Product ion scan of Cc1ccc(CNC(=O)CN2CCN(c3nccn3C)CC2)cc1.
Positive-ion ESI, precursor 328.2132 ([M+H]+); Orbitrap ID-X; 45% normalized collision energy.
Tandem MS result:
70.0650 4
80.0493 4
82.0649 45
98.0711 100
105.0697 41
110.0712 4
122.0711 24
124.0867 28
138.0898 3
148.0867 3
179.1290 87
328.2130 19
